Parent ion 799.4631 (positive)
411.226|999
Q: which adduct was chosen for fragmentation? [2M+Na]+. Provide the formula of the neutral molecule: C22H32N2O4. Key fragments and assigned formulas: 411.226 C22H32N2NaO4+. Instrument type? Bruker timsTOF Pro 2. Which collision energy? 20 eV. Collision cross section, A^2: 277.9.
